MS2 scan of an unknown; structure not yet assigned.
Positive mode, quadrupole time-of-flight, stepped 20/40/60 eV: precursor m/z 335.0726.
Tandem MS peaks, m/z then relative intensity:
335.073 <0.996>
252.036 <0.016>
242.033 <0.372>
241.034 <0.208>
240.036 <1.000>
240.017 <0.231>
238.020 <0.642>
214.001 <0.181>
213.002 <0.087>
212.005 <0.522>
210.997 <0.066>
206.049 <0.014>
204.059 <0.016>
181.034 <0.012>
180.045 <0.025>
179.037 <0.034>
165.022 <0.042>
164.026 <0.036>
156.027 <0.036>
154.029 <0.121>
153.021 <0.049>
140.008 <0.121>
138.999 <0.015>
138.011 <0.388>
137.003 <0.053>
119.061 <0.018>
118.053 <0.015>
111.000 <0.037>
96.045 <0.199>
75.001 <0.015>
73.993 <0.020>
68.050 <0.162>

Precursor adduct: [M+H]+. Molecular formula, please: C15H15ClN4OS. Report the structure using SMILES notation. CCn1c(SCc2conc2C)nnc1-c1cccc(Cl)c1.
